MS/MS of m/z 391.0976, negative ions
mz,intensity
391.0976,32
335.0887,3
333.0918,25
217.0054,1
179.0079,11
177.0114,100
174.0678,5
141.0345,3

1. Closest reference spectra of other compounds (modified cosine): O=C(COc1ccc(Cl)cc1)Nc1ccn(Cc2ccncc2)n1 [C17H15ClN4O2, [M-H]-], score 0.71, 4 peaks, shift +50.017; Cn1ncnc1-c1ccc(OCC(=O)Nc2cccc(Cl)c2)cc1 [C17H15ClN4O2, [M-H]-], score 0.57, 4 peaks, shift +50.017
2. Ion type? [M-H]-
3. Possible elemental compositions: C21H17ClN4O2 (+2.2 ppm), C11H24Cl2FN6O2P (-2.7 ppm), C11H15ClF2N10O2 (+3.2 ppm), C16H17ClF4N4O (+5.5 ppm), C14H21F5N2OS2 (+8.5 ppm); 177 CHNOPSFCl formulas within 10 ppm
4. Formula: C21H17ClN4O2
5. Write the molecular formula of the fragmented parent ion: C21H16ClN4O2-
6. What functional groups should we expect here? amide, benzene ring, aryl chloride
7. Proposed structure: Cn1cnnc1-c1cccc(NC(=O)COc2ccc(Cl)c3ccccc23)c1
8. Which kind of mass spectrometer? Bruker timsTOF Pro 2
9. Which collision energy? stepped 20/40/60 eV
10. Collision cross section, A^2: 198.6
